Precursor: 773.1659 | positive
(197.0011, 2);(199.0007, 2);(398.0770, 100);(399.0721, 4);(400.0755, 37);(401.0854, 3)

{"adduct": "[2M+Na]+", "neutral_mass": "375.0874", "formula": "C19H18ClNO5", "instrument": "Bruker timsTOF Pro 2", "collision_energy": "60 eV", "ccs": "265.8"}
